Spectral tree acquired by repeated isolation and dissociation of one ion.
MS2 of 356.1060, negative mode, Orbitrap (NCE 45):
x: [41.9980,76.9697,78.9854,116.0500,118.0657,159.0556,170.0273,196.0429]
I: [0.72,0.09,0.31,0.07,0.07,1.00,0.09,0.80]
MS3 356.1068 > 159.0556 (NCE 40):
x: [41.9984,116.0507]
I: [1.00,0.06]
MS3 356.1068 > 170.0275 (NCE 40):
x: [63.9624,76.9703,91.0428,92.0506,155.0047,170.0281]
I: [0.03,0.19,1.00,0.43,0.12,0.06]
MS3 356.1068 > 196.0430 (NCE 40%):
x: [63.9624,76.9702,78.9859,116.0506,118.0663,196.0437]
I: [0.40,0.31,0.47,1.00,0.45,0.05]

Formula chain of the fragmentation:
C18H18N3O3S- -(C9H11NO2S)-> C9H7N2O-
C18H18N3O3S- -(C11H10N2O)-> C7H8NO2S-
C18H18N3O3S- -(C9H8N2O)-> C9H10NO2S-
- Give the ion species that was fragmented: [M-H]-
- Neutral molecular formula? C18H19N3O3S
- 2D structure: CC(NC(=O)c1cccc(CC#N)c1)c1ccccc1NS(C)(=O)=O
